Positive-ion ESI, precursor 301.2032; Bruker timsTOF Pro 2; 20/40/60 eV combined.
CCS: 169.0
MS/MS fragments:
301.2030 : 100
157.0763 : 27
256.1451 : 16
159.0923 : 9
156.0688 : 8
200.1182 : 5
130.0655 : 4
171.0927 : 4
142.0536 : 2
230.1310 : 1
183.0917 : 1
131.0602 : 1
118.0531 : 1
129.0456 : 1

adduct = [M+H]+
candidate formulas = C14H25FN4O2 (-0.8 ppm), C9H26ClFN8 (+2.1 ppm), C17H24N4O (+3.0 ppm), C11H26F2N4O3 (-4.6 ppm); 11 CHNOPSFCl formulas within 10 ppm
formula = C17H24N4O
smiles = c1(CN2CCOC(CN(C)C)C2)nc2ccccc2nc1C
